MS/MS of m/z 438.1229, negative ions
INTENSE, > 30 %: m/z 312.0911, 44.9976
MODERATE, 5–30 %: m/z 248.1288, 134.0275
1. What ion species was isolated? [M+HCOO]-
2. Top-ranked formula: C19H23NO6S
3. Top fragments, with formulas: 312.0911 C14H18NO5S-; 248.1288 C14H18NO3-; 134.0275 C4H8NO2S-
4. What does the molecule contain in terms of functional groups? amide; sulfone; methoxy; benzene ring; pyrrolidine; furan
5. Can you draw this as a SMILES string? COc1ccc(CC(=O)N2CCC(S(=O)(=O)Cc3ccco3)C2)cc1OC
6. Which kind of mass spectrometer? Orbitrap ID-X
7. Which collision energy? 30% (normalized)
